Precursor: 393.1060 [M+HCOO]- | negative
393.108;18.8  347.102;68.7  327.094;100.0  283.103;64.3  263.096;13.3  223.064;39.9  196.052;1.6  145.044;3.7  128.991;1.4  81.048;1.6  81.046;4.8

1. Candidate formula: C15H22ClFN2O2S
2. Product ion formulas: 347.102 C15H21ClFN2O2S-; 327.094 C15H20ClN2O2S-; 283.103 C14H20ClN2S-
3. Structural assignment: CC(C)C(NC(=O)NCC(C)S(C)=O)c1ccc(Cl)cc1F
4. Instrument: Bruker timsTOF Pro 2
5. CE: 20/40/60 eV combined
6. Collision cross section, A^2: 192.1
